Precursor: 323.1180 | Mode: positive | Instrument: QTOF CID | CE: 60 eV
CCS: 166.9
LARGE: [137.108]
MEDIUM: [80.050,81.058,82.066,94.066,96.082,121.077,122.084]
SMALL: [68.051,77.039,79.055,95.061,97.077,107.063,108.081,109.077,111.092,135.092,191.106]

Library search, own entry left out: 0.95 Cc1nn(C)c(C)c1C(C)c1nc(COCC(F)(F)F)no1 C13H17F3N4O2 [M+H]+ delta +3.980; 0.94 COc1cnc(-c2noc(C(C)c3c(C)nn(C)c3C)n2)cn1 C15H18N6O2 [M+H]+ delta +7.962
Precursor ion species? [M+H]+
Formula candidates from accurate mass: C16H19ClF4 (-1.3 ppm), C14H18N4O3S (+2.4 ppm), C10H18N4O8 (-5.4 ppm), C14H18F4N2S (-6.1 ppm); 62 CHNOPSFCl formulas within 10 ppm
Deduce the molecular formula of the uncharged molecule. C14H18N4O3S
Any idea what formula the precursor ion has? C14H19N4O3S+
What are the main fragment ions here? 137.108 C8H13N2+, 122.084 C7H10N2+, 80.050 C5H6N+
To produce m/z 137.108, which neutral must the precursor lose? C6H6N2O3S
Translate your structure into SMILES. c1(C(=O)O)csc(CNC(=O)C(C)c2c(C)nn(C)c2C)n1
Q: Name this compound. 2-{[2-(1,3,5-trimethyl-1H-pyrazol-4-yl)propanamido]methyl}-1,3-thiazole-4-carboxylic acid
